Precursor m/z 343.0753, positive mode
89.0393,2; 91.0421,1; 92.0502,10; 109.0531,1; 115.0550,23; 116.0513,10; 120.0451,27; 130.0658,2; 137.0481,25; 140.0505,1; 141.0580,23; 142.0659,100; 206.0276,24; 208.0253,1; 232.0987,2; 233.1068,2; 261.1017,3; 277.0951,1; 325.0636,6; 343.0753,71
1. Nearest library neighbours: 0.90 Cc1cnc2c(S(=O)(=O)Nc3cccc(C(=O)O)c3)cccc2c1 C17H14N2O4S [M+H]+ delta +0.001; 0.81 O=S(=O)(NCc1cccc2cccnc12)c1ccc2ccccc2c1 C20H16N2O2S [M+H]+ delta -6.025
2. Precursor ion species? [M+H]+
3. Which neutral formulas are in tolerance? C15H8F2N6O2 (+1.0 ppm), C17H14N2O4S (+1.7 ppm), C15H16FO6P (+3.4 ppm); 107 CHNOPSFCl formulas within 10 ppm
4. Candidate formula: C17H14N2O4S
5. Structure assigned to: 3-(6-methylquinoline-8-sulfonamido)benzoic acid
6. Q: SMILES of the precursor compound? O=C(O)c1cccc(NS(=O)(=O)c2cc(C)cc3cccnc23)c1
7. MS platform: Bruker timsTOF Pro 2
8. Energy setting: 20/40/60 eV combined
9. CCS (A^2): 170.0
